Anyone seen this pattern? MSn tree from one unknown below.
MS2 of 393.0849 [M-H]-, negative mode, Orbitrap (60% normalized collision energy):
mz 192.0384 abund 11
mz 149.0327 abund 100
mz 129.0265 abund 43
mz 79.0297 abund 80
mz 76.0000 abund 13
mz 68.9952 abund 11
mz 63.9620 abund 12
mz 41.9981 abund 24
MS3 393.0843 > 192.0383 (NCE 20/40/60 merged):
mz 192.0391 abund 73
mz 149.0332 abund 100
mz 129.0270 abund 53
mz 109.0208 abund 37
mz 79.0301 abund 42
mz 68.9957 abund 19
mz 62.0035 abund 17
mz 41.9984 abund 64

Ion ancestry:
C14H16F3N4O4S- -(C5H12FNO4S)-> C9H4F2N3-
Question: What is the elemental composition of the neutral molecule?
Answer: C14H17F3N4O4S
Question: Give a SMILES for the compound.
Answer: CNC(=O)C1CCS(=O)(=O)C12CN(C(=O)c1n[nH]c(C(F)(F)F)c1C)C2
